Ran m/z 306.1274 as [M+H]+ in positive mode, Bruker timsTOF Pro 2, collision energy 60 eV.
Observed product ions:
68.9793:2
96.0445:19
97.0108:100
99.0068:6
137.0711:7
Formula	C15H19N3O2S
Precursor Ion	C15H20N3O2S+
Smiles	CCN(Cc1cccs1)C(=O)Cc1c(C)nc(C)[nH]c1=O
